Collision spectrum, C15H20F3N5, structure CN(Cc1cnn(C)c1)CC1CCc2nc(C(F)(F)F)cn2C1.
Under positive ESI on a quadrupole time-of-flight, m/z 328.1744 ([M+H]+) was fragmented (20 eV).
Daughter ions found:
ion at 95.0606, 389
ion at 138.1033, 193
ion at 246.1217, 27
ion at 288.1628, 34
ion at 308.1687, 999
ion at 328.1749, 635
Collision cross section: 166.8
